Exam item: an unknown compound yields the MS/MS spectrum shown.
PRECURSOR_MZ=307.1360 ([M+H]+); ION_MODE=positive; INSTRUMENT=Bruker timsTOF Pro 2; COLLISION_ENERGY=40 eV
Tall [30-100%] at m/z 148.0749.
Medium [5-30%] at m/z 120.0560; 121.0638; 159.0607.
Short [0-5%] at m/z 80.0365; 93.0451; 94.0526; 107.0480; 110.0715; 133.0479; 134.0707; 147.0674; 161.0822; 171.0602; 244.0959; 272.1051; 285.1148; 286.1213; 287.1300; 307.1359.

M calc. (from [M+H]+): 307.1360 - 1.0073 = 306.1287 Da
Of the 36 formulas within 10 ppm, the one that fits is C18H15FN4 (+2.1 ppm, RDBE 13).
MS2 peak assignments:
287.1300 C18H15N4+, loss of hydrogen fluoride (FH)
161.0822 C8H9N4+, loss of C10H7F
159.0607 C11H8F+, loss of C7H8N4
148.0749 C7H8N4+, loss of C11H8F
120.0560 C6H6N3+, loss of C12H10FN
Substructure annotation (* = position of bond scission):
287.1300 *c1ccc(CNc2cnc3[nH]nc(C)c3c2)c2ccccc12
161.0822 *CNc1cnc2[nH]nc(C)c2c1
159.0607 *Cc1ccc(F)c2ccccc12
148.0749 *Nc1cnc2[nH]nc(C)c2c1
All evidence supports C18H15FN4 with the connectivity c1nc2[nH]nc(C)c2cc1NCc1ccc(F)c2ccccc12.
